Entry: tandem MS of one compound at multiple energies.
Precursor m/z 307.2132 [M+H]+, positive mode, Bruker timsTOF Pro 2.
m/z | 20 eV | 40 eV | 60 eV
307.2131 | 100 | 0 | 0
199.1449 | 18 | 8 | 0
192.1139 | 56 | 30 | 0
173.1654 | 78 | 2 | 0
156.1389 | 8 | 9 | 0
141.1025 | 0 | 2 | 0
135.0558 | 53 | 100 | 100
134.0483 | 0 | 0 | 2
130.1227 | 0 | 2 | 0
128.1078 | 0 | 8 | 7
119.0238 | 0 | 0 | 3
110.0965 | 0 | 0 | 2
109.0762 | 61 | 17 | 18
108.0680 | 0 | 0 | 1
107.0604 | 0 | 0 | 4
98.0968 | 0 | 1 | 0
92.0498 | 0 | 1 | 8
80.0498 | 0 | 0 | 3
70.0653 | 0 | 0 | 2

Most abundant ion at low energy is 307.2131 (C16H27N4O2+); at high energy it is 135.0558 (C7H7N2O+).
- Propose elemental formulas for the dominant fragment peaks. 199.1449 C10H19N2O2+; 192.1139 C10H14N3O+; 173.1654 C9H21N2O+; 135.0558 C7H7N2O+; 109.0762 C6H9N2+
- Identify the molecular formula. C16H26N4O2
- Elucidated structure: Cc1cnccc1NC(=O)NCCCN1CC(C)OC(C)C1
